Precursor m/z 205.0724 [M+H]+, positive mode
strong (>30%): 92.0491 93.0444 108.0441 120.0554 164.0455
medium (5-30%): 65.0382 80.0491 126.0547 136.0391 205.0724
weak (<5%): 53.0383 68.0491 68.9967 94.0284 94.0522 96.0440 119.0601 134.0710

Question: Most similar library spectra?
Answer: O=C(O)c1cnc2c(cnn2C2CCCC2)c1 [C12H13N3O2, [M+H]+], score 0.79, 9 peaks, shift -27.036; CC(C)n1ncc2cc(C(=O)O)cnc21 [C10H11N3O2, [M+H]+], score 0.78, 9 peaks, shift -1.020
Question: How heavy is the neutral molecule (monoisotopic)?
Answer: 204.0647
Question: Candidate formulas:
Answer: C9H8N4O2 (+2.0 ppm), C4H11F3N4S (-2.6 ppm), C6H9FN4O3 (-3.7 ppm), C9H16OS2 (+4.2 ppm), C6H12ClF3N2 (+5.0 ppm)
Question: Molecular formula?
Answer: C9H8N4O2
Question: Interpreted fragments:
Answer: 80.0491 C5H6N+
Question: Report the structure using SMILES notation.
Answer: Cc1nn(-c2cccnc2)nc1C(=O)O
Question: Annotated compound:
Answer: 5-methyl-2-(pyridin-3-yl)-2H-1,2,3-triazole-4-carboxylic acid
Question: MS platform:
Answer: Orbitrap ID-X
Question: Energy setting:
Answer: NCE 20
